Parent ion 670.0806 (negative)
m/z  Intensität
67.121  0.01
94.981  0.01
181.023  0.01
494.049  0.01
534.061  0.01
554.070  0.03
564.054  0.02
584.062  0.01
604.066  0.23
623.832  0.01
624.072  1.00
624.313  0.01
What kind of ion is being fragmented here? [M+HCOO]-
Give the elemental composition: C26H17ClF9N3O3
Which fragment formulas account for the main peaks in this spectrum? 624.072 C26H16ClF9N3O3-, 604.066 C26H15ClF8N3O3-
What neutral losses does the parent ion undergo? CH2O2 (formic acid from the adduct) to 624.072
What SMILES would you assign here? O=C(CNC(=O)c1ccc(C2=NOC(c3cc(Cl)cc(C(F)(F)F)c3)(C(F)(F)F)C2)c2ccccc12)NCC(F)(F)F
Title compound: Afoxolaner
MS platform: Orbitrap ID-X
Collision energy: NCE 20
